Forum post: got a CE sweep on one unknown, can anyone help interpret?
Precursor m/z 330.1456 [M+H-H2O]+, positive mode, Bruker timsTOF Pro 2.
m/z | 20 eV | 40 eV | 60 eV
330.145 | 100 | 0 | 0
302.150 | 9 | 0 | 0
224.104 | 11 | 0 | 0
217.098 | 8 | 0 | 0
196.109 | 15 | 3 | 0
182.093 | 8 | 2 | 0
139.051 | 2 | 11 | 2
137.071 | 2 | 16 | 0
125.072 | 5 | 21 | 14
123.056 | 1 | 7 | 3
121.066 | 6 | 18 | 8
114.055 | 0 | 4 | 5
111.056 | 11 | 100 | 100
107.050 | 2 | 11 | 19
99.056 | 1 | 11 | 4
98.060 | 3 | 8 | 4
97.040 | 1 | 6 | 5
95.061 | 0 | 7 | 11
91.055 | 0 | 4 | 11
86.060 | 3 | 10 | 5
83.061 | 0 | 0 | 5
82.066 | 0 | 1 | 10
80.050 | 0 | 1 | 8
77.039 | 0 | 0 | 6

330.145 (C17H20N3O4+) rules the low-energy spectrum, and 111.056 (C5H7N2O+) rules the high-energy one.
For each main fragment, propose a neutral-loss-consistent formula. 224.104 C10H14N3O3+; 196.109 C9H14N3O2+; 139.051 C6H7N2O2+; 137.071 C7H9N2O+; 125.072 C6H9N2O+; 121.066 C8H9O+; 111.056 C5H7N2O+; 107.050 C7H7O+. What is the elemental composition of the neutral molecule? C17H21N3O5. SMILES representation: Cn1cc(OC2COCC2NC(=O)COc2ccc(CO)cc2)cn1.
